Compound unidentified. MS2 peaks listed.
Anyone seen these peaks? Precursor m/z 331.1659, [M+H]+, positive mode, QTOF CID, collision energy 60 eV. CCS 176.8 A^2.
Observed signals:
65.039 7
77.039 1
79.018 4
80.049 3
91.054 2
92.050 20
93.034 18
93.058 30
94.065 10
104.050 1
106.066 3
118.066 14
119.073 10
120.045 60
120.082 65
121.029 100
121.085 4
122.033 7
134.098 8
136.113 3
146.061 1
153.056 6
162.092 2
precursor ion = C18H23N2O4+
fragments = 121.029 C7H5O2+, 120.082 C8H10N+, 120.045 C7H6NO+
formula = C18H22N2O4
groups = ester; amide; methoxy; pyridine; furan
smiles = COC(=O)c1cc(CNC(=O)C(c2ccncc2)C(C)C)oc1C
name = methyl 2-methyl-5-{[3-methyl-2-(pyridin-4-yl)butanamido]methyl}furan-3-carboxylate
